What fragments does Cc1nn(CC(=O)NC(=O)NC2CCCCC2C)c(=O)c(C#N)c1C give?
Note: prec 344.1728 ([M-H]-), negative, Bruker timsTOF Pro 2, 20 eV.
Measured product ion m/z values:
[344.1727, 45] = C17H22N5O3-,
[205.0733, 100] = C9H9N4O2-,
[188.0469, 49] = C9H6N3O2-,
[162.0673, 5] = C8H8N3O-,
[147.0201, 4],
[144.0570, 2] = C8H6N3-,
[143.0491, 2]
